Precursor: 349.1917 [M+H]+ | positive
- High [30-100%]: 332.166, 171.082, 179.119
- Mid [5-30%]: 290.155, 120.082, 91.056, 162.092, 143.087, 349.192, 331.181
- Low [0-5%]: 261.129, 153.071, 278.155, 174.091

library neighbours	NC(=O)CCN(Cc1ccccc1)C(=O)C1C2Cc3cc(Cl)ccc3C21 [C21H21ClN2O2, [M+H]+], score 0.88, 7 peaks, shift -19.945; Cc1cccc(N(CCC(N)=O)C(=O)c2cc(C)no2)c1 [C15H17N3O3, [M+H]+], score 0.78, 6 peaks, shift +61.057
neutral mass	348.1838
formula	C22H24N2O2
fragments	332.166 C22H22NO2+, 290.155 C20H20NO+, 179.119 C10H15N2O+, 171.082 C12H11O+, 162.092 C10H12NO+, 143.087 C11H11+, 120.082 C8H10N+, 91.056 C7H7+
diagnostic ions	91.056 = benzyl/tropylium
smiles	NC(=O)CCN(Cc1ccccc1)C(=O)C1CC12CCc1ccccc12
instrument	Bruker timsTOF Pro 2
collision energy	20 eV
ccs	182.5
